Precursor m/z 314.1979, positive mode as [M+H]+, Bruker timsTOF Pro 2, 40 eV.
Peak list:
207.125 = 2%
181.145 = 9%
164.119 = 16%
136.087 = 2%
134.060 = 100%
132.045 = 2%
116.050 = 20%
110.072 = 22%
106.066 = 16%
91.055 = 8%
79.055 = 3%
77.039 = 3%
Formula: C17H23N5O
Smiles: CNc1ccccc1C(=O)NC1CCN(c2nccn2C)CC1
